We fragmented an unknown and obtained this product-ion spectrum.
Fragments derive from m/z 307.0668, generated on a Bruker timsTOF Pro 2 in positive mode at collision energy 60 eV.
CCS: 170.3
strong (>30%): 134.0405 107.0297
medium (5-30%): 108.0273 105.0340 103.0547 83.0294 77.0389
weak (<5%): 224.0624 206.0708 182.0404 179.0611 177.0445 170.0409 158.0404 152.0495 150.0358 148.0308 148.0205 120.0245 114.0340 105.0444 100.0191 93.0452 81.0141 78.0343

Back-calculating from [M+H]+, 307.0668 - 1.0073 yields a neutral mass of 306.0595 Da.
Candidates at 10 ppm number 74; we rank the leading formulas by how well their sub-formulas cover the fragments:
C8H6F4N8O -1.8 ppm, 100%
C13H11FN4O2S +2.8 ppm, 100%
C18H8F2N2O -3.1 ppm, 99%
Tie-break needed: C13H11FN4O2S = C8H6F4N8O on fragment coverage. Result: C13H11FN4O2S (+2.8 ppm, RDBE 10).
Reading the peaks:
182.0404 C12H5FN+, loss of CH7N3O2S
134.0405 C8H5FN+, loss of C5H7N3O2S
120.0245 C7H3FN+, loss of C6H9N3O2S
107.0297 C7H4F+, loss of C6H8N4O2S
105.0444 C6H5N2+, loss of C7H7FN2O2S
78.0343 C5H4N+, loss of C8H8FN3O2S
77.0389 C6H5+, loss of C7H7FN4O2S; phenyl
Hit: 2-{[(4-cyano-2-fluorophenyl)methyl]amino}pyridine-3-sulfonamide, C13H11FN4O2S, N#Cc1ccc(CNc2ncccc2S(N)(=O)=O)c(F)c1
